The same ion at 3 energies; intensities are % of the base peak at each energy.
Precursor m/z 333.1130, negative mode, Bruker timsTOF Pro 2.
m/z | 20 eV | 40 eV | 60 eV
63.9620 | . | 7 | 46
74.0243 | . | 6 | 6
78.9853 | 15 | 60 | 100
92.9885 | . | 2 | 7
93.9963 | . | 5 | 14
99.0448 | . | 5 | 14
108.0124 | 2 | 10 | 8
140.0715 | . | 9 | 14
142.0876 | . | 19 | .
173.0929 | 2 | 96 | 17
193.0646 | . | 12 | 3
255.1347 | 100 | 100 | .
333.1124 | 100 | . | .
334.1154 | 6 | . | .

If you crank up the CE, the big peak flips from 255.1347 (C12H19N2O4-) to 78.9853 (CH3O2S-).
Adduct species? [M-H]-
Peak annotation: 255.1347 C12H19N2O4-; 193.0646 C6H13N2O3S-; 173.0929 C7H13N2O3-; 142.0876 C7H12NO2-; 140.0715 C7H10NO2-; 99.0448 C5H7O2-; 93.9963 CH4NO2S-; 78.9853 CH3O2S-
Candidate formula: C13H22N2O6S
Resolved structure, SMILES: CS(=O)(=O)N(CC(=O)O)CC1CN(C(=O)CC2CC2)CCO1
